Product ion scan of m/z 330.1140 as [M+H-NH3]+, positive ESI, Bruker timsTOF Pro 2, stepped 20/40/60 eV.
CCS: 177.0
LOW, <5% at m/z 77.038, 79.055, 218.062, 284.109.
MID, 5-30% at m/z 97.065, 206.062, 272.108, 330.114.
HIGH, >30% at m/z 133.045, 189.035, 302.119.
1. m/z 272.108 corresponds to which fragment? C16H15FNO2+
2. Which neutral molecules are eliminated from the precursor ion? CO (carbon monoxide) to 302.119
3. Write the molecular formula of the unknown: C18H19FN2O4
4. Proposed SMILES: NC(=O)C1(CNC(=O)c2ccc(-c3ccccc3F)o2)CCOCC1
